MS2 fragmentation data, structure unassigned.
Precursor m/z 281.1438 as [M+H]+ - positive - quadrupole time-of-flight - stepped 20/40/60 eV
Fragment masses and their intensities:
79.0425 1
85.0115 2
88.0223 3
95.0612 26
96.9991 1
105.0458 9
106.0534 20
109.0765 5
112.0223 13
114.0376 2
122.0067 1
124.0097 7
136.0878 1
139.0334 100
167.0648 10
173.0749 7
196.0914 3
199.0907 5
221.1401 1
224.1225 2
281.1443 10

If [M+H]+ is correct, the neutral compound is 281.1438 - 1.0073 = 280.1365 Da.
Neutral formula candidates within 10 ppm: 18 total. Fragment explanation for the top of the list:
C10H21FN4O2S -1.4 ppm, 30%
C13H20N4OS +2.6 ppm, 100%
C11H25N2O2PS -3.3 ppm, 30%
C12H22ClFN2O2 +4.1 ppm, 58%
Fragment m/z 112.0223 (C5H6NS+) is derivable from C13H20N4OS only; C12H22ClFN2O2 lacks the atoms for it.
The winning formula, C13H20N4OS, shows a +2.6 ppm deviation and RDBE 6.
Working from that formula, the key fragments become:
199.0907 C9H15N2OS+, loss of C4H6N2
173.0749 C7H13N2OS+, loss of C6H8N2
167.0648 C8H11N2S+, loss of C5H10N2O
139.0334 C6H7N2S+, loss of C7H14N2O
124.0097 C5H4N2S+, loss of C8H17N2O
112.0223 C5H6NS+, loss of C8H15N3O
106.0534 C6H6N2+, loss of C7H15N2OS
105.0458 C6H5N2+, loss of C7H16N2OS
95.0612 C5H7N2+, loss of C8H14N2OS
Structure: C1(NC(=O)CN2CCSCC2c2cnn(C)c2)CC1 (C13H20N4OS).
